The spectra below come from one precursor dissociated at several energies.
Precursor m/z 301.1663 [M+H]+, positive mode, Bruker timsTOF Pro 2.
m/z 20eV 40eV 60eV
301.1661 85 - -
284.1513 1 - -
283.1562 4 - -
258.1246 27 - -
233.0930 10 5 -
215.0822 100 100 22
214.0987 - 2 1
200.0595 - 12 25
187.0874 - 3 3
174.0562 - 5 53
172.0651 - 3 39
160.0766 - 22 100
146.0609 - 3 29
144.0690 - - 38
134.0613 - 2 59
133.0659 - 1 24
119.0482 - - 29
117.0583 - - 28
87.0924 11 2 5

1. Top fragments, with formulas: 258.1246 C14H16N3O2+, 215.0822 C12H11N2O2+, 200.0595 C11H8N2O2+, 172.0651 C10H8N2O+, 144.0690 C9H8N2+, 87.0924 C4H11N2+
2. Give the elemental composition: C16H20N4O2
3. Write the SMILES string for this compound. COc1cccc(-c2nc(C(=O)N3CCNCC3)c(C)[nH]2)c1
